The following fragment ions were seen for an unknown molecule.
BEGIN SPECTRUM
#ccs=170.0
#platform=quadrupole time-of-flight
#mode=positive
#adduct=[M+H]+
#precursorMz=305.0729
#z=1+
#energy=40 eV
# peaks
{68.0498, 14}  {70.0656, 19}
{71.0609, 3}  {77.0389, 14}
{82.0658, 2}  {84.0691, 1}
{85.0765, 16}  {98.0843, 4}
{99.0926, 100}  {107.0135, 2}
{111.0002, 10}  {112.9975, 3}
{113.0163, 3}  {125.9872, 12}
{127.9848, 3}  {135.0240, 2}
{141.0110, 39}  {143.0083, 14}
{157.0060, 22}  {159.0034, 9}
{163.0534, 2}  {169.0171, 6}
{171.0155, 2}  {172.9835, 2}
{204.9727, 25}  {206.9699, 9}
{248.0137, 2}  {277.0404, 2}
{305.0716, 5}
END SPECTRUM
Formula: C12H17ClN2O3S
Smiles: COc1ccc(S(=O)(=O)N2CCCNCC2)cc1Cl
